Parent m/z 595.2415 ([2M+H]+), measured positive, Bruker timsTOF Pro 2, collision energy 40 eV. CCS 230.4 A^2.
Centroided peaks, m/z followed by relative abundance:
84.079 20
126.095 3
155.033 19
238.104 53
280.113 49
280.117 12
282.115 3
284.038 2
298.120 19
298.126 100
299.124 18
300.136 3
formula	C15H17F2NO3
fragments	84.079 C5H10N+
smiles	O=C(O)CC1CCCCN1C(=O)c1ccc(C(F)F)cc1
